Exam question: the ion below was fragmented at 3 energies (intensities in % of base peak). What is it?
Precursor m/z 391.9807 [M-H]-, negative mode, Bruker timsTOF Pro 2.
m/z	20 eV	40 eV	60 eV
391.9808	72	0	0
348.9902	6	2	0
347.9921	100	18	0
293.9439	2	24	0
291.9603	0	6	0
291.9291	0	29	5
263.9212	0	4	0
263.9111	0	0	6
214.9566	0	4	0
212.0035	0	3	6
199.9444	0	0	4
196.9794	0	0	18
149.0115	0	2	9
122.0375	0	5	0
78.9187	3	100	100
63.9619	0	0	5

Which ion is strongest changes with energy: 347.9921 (C12H15BrNO4S-) at the low end, 78.9187 (Br-) at the high end.
Top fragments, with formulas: 347.9921 C12H15BrNO4S-; 293.9439 C8H9BrNO4S-; 291.9291 C8H7BrNO4S-; 78.9187 Br-. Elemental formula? C13H16BrNO6S. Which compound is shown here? 1-(2-bromo-4,5-dimethoxybenzenesulfonyl)pyrrolidine-3-carboxylic acid. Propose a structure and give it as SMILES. COc1cc(Br)c(S(=O)(=O)N2CCC(C(=O)O)C2)cc1OC.
